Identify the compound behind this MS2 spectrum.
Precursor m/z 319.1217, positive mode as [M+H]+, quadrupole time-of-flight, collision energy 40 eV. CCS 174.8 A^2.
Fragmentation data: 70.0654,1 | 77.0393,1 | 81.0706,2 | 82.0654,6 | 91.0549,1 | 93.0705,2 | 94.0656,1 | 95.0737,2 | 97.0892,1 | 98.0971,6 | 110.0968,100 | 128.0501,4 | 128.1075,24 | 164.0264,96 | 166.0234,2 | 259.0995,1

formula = C17H19ClN2O2
smiles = O=C(Cc1c[nH]c2cc(Cl)ccc12)N1CCCC2CC21CO
name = rac-2-(6-chloro-1H-indol-3-yl)-1-[(1R,6S)-1-(hydroxymethyl)-2-azabicyclo[4.1.0]heptan-2-yl]ethan-1-one
